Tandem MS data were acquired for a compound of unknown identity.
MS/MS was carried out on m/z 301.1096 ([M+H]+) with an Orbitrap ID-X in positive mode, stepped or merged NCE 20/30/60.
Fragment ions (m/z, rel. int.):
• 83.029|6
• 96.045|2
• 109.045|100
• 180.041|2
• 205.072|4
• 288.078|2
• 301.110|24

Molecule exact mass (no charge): 300.1023
Which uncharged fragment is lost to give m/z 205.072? C6H5F
What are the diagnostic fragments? 109.045 = fluorobenzyl
Which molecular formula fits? C15H13FN4O2
What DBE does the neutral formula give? 11
Which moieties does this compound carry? amide, benzene ring, pyridine, aryl fluoride
Structure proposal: CN(Cc1ccccc1F)C(=O)c1cccn2c(=O)[nH]nc12
